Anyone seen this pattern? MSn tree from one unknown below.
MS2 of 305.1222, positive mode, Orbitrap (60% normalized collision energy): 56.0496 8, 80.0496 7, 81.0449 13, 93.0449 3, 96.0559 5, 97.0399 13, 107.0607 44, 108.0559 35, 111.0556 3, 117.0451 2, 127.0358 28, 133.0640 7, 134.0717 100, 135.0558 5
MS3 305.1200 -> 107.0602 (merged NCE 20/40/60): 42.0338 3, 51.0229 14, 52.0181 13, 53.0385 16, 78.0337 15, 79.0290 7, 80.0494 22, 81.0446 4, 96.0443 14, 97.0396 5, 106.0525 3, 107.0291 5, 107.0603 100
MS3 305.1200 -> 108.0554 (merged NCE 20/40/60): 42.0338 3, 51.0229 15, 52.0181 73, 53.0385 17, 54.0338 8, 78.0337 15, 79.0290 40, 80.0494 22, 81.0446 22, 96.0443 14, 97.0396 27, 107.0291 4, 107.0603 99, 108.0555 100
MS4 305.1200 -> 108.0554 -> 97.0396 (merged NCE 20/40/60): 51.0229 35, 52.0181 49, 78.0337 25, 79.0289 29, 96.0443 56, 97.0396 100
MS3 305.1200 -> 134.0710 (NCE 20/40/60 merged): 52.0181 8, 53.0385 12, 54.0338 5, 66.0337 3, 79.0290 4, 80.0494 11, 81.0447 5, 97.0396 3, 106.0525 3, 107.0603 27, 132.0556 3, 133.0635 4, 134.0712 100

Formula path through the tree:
C15H15F2N4O+ -(C9H8F2N2O)-> C6H7N2+
C15H15F2N4O+ -(C10H9F2NO)-> C5H6N3+
C15H15F2N4O+ -(C8H7F2NO)-> C7H8N3+
{"adduct": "[M+H]+", "formula": "C15H14F2N4O", "smiles": "Fc1ccc(CC(=O)NC2CN(c3cnccn3)C2)c(F)c1"}
